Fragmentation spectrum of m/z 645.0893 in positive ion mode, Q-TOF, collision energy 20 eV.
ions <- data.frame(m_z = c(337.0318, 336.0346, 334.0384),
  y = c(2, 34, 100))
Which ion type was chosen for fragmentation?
[2M+Na]+
Formula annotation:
C13H14ClN3O2S
